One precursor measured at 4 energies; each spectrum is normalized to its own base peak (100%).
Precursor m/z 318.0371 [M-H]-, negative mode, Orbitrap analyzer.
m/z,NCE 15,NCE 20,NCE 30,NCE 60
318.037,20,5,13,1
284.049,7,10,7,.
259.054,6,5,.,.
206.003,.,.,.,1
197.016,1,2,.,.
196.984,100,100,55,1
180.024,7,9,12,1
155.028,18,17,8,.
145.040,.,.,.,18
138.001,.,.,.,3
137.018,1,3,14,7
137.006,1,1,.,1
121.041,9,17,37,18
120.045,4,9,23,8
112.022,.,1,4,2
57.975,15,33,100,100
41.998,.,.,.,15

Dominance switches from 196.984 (C7H5N2OS2-) to 57.975 (CNS-) across the collision energy range.
{"fragments": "196.984 C7H5N2OS2-; 155.028 C6H7N2OS-; 137.018 C6H5N2S-; 120.045 C7H6NO-; 57.975 CNS-; 41.998 CNO-", "formula": "C14H13N3O2S2", "smiles": "Cc1cc(C(N)=O)c(NC(=S)NC(=O)c2ccccc2)s1"}
